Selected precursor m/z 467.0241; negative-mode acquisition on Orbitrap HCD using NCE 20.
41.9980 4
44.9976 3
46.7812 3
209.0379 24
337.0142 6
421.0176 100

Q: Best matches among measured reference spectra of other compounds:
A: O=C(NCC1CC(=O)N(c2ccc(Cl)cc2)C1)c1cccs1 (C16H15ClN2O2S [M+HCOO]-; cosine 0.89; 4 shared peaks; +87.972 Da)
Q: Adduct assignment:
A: [M+HCOO]-
Q: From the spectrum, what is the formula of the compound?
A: C19H16Cl2N2O3S
Q: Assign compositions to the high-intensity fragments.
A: 421.0176 C19H15Cl2N2O3S-; 337.0142 C15H11Cl2N2O3-; 41.9980 CNO-
Q: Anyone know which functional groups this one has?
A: amide, benzene ring, furan, thiophene, aryl chloride
Q: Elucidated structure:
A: O=C(NCCCNC(=O)c1cccs1)c1ccc(-c2ccc(Cl)c(Cl)c2)o1
